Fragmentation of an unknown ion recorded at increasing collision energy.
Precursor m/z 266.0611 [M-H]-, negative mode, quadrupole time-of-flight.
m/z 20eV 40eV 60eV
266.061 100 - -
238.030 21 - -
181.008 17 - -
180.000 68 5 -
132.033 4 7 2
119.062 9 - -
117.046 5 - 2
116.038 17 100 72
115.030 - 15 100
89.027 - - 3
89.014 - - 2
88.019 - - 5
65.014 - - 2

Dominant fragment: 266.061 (C11H12N3O3S-) at low energy, 115.030 (C7H3N2-) at high energy.
Which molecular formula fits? C11H13N3O3S. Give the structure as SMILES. Cc1ncc(S(=O)(=O)N2CCC(O)C2)cc1C#N. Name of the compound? 5-{[(3R)-3-hydroxypyrrolidin-1-yl]sulfonyl}-2-methylpyridine-3-carbonitrile.
